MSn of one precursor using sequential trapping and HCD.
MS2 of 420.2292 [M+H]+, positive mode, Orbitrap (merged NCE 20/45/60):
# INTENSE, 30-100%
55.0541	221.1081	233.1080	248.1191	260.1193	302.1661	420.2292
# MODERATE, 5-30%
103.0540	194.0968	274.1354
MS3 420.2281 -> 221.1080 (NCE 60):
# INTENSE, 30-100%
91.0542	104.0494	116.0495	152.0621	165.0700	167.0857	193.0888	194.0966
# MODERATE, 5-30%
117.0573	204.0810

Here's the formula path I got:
C25H30N3O3+ -(C10H17NO3)-> C15H13N2+
Anyone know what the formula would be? C25H29N3O3. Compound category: Organic nitrogen compounds > Organonitrogen compounds > Amines. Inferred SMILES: CC(C)N(CCCCOCC(=O)O)c1cnc(-c2ccccc2)c(-c2ccccc2)n1.
